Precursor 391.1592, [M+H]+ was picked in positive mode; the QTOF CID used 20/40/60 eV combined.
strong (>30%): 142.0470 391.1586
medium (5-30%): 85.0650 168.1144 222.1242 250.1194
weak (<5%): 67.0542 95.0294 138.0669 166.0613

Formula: C19H20F2N4O3
Smiles: N1(c2ccc(F)cc2F)CC(C(=O)Nc2cnn(CC3CCCO3)c2)CC1=O
Name: 1-(2,4-difluorophenyl)-5-oxo-N-{1-[(oxolan-2-yl)methyl]-1H-pyrazol-4-yl}pyrrolidine-3-carboxamide
